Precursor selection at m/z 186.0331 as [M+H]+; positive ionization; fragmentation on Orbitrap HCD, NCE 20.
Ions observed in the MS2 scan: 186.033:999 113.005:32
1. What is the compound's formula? C6H7N3O2S
2. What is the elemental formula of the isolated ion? C6H8N3O2S+
3. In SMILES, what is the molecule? O=C(O)C1CSc2cnnn2C1
